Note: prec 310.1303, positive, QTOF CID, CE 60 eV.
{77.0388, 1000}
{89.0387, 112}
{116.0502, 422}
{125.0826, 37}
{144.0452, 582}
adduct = [M+H]+
formula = C16H15N5O2
smiles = o1nc(-c2ccccc2)c(C(=O)Nc2nncn2C2CC2)c1C
